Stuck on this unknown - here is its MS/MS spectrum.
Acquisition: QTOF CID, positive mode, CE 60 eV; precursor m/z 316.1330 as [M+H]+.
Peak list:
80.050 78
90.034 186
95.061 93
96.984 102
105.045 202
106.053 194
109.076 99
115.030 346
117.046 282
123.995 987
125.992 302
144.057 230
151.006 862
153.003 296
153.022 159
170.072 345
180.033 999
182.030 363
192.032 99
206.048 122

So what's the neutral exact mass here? 315.1251
Ion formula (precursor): C16H19ClN5+
What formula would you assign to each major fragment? 180.033 C8H7ClN3+, 151.006 C7H4ClN2+, 123.995 C6H3ClN+
Can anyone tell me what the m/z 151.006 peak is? C7H4ClN2+
What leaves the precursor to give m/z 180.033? C8H12N2
Proposed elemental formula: C16H18ClN5
RDBE: 10
What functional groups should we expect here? aniline nitrogen, nitrile, pyridine, piperidine, pyrazole, aryl chloride
Q: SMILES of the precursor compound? Cc1nc(N2CCC(c3cnn(C)c3)CC2)c(Cl)cc1C#N
